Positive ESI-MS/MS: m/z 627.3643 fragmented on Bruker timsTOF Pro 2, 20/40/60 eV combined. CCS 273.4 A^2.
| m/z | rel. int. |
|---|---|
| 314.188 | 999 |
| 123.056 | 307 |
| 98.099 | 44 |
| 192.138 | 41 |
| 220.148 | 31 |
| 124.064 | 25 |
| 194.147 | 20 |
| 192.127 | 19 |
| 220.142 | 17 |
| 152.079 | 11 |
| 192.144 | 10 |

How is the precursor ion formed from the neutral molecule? [2M+H]+
Molecular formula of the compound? C18H23N3O2
Unsaturation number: 9
Proposed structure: CCc1cc(C(=O)N2CCC(COc3ccccc3)CC2)[nH]n1
